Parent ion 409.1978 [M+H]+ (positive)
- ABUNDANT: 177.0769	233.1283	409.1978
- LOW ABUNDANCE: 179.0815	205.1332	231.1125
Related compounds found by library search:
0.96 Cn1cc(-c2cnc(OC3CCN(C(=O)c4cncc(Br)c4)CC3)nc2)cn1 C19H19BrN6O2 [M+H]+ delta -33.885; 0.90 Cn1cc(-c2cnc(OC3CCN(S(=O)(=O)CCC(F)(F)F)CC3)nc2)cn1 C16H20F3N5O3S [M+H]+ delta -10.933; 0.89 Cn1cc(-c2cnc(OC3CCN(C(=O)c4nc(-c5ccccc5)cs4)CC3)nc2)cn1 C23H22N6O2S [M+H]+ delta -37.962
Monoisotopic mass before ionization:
408.1910
Identify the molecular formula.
C21H24N6O3
Main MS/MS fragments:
233.1283 C13H17N2O2+, 231.1125 C13H15N2O2+, 179.0815 C9H11N2O2+, 177.0769 C8H9N4O+
Does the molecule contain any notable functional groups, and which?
amide, piperidine, pyrazole, pyrimidine
Annotation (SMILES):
Cn1cc(-c2cnc(OC3CCN(C(=O)c4noc5c4CCCC5)CC3)nc2)cn1
Which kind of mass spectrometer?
Orbitrap ID-X
CE:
NCE 15%
